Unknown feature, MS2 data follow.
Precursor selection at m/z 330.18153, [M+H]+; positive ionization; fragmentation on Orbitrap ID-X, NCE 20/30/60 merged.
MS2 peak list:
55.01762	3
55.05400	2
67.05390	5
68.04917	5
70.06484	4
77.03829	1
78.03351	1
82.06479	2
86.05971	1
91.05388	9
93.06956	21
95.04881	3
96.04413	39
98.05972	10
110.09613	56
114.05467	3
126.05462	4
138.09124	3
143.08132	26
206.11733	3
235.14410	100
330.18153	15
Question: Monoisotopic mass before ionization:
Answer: 329.1739
Question: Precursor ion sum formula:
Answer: C18H24N3O3+
Question: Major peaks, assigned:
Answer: 235.14410 C13H19N2O2+; 110.09613 C7H12N+; 96.04413 C5H6NO+
Question: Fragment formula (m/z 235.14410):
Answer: C13H19N2O2+
Question: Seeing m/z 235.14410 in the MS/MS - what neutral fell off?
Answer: C5H5NO
Question: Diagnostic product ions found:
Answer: 70.06484 = pyrrolinium (proline/pyrrolidine immonium)
Question: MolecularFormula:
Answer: C18H23N3O3
Question: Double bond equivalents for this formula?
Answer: 9
Question: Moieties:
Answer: amide, lactam, pyridine, piperidine, pyrrolidine
Question: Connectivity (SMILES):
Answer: O=C1CCC(C(=O)N2C3CCC2CC(Oc2ccccn2)C3)CN1
